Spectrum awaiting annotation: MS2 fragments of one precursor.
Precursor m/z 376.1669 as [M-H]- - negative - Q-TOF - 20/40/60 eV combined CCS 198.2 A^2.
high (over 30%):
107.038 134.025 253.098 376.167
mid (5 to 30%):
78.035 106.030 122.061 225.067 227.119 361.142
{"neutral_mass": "377.1739", "formula": "C22H23N3O3", "groups": "amide; methoxy; benzene ring; indole; pyrrolidine", "name": "N-(4-methoxyphenyl)-1-(1-methyl-1H-indole-3-carbonyl)pyrrolidine-2-carboxamide", "smiles": "COc1ccc(NC(=O)C2CCCN2C(=O)c2cn(C)c3ccccc23)cc1"}
